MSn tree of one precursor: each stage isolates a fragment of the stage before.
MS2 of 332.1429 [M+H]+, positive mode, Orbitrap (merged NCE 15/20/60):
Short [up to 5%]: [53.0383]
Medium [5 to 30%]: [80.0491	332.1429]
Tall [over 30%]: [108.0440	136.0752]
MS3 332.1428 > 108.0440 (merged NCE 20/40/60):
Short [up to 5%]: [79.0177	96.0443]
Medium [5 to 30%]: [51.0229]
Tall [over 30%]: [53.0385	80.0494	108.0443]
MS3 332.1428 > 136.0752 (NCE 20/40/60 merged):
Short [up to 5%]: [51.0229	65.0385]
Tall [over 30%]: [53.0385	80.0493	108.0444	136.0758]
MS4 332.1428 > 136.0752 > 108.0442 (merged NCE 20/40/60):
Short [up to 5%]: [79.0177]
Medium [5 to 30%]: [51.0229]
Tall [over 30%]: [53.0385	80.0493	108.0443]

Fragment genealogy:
C17H22N3O2S+ -(C11H16N2OS)-> C6H6NO+
C17H22N3O2S+ -(C9H12N2OS)-> C8H10NO+ -(C2H4)-> C6H6NO+
Formula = C17H21N3O2S
Name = 1-ETHYL-5-{[4-(THIOPHENE-2-CARBONYL)PIPERAZIN-1-YL]METHYL}-1,2-DIHYDROPYRIDIN-2-ONE
Smiles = c1(C(=O)N2CCN(Cc3ccc(=O)n(CC)c3)CC2)cccs1
